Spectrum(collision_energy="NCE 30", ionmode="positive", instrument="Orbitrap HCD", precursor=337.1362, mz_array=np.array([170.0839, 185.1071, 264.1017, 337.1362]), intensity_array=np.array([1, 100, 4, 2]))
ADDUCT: [M+H]+
FORMULA: C20H20N2OS
SMILES: CN=C(SCC(=O)c1ccccc1)c1c(C)n(C)c2ccccc12
